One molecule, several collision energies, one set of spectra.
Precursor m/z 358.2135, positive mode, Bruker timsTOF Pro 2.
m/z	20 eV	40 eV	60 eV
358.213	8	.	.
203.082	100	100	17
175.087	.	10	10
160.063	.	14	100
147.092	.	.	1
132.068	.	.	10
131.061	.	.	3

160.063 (C9H8N2O+) becomes the base peak at high energy, while 203.082 (C11H11N2O2+) holds that role at low energy.
{"adduct": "[M+H]+", "formula": "C20H27N3O3", "smiles": "CC1C(=O)Nc2cc(C(=O)N3CCC(C4CCCO4)CC3)ccc2N1C"}
